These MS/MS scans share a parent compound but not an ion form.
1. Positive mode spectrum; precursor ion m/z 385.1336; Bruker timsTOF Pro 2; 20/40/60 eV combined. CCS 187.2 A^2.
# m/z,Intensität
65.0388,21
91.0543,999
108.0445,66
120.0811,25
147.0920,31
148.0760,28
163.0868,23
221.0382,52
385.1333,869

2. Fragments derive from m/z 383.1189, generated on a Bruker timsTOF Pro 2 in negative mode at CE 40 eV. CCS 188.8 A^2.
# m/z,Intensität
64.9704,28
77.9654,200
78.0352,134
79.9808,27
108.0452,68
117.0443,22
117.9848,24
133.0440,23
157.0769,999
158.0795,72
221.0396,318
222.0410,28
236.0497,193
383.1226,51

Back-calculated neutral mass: 384.1263 from 385.1336 as [M+H]+, 384.1262 from 383.1189 as [M-H]-.
- Provide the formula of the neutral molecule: C19H20N4O3S
- Peak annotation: from the [M-H]- precursor, 236.0497 C10H10N3O2S-; 157.0769 C10H9N2-; 108.0452 C6H6NO-; 78.0352 C5H4N-; 77.9654 NO2S-
- Any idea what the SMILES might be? O=S(=O)(NC1CCOC1c1cccnc1)c1cnn(Cc2ccccc2)c1
- Compound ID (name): 1-benzyl-N-[(2R,3S)-2-(pyridin-3-yl)oxolan-3-yl]-1H-pyrazole-4-sulfonamide
